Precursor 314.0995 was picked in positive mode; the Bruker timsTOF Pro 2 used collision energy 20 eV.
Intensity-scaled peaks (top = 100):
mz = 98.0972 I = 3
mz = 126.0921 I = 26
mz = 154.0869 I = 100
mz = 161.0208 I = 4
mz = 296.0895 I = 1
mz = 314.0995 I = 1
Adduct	[M+H]+
Formula	C13H19N3O2S2
Name	N-[4-methyl-5-(methylsulfanyl)-1,3-thiazol-2-yl]-2-(2-oxoazepan-1-yl)acetamide
Smiles	CSc1sc(NC(=O)CN2CCCCCC2=O)nc1C
